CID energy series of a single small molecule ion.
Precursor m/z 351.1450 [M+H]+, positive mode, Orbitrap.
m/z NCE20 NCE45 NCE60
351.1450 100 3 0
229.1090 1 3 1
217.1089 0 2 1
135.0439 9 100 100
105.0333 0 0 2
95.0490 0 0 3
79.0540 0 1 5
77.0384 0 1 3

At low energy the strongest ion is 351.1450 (C19H19N4O3+), but at high energy 135.0439 (C8H7O2+) outgrows it.
Which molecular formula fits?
C19H18N4O3
Structure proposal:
COc1cccc(-c2cc(NCc3ccc4c(c3)OCO4)nc(N)n2)c1
